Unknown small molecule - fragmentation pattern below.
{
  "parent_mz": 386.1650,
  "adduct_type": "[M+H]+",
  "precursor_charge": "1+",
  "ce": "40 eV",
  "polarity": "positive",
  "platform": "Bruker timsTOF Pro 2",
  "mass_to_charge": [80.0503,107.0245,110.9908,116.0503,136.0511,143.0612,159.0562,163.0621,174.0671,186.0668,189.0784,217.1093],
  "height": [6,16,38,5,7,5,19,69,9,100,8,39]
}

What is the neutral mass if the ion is [M+H]+? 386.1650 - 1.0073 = 385.1577 Da.
Elemental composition C19H23N5O2S (+1.2 ppm, RDBE 11), picked from 87 formulas within 10 ppm.
Observed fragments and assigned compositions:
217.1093 C11H13N4O+, loss of C8H11NOS
186.0668 C10H8N3O+, loss of C9H16N2OS
174.0671 C9H8N3O+, loss of C10H16N2OS
163.0621 C7H7N4O+, loss of C12H17NOS
110.9908 C5H3OS+, loss of C14H21N5O
Identified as N-(1-{3-methyl-[1,2]oxazolo[5,4-d]pyrimidin-4-yl}piperidin-4-yl)-N-propylthiophene-2-carboxamide (C19H23N5O2S); SMILES: CCCN(C(=O)c1cccs1)C1CCN(c2ncnc3onc(C)c23)CC1
